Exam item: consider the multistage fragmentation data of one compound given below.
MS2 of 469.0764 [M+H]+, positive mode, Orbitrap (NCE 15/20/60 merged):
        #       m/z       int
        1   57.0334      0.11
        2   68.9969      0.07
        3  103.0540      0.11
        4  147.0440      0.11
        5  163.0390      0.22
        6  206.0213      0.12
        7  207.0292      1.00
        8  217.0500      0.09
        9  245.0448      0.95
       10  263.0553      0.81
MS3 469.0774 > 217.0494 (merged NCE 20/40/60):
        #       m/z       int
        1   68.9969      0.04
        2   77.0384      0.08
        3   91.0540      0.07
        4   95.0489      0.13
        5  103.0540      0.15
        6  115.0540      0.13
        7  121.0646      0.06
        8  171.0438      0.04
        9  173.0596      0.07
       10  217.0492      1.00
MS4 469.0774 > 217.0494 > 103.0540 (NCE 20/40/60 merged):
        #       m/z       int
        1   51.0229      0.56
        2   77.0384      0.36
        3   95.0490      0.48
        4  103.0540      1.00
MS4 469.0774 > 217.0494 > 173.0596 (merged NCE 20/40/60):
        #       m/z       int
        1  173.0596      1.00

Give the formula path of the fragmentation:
C23H17O11+ -(C11H8O7)-> C12H9O4+ -(C4H2O4)-> C8H7+
C23H17O11+ -(C11H8O7)-> C12H9O4+ -(CO2)-> C11H9O2+
formula: C23H16O11
class: Benzopyrans / 1-benzopyrans
smiles: O=C(O)c1cc(=O)c2c(OCC(O)COc3cccc4oc(C(=O)O)cc(=O)c34)cccc2o1
name: cromolyn
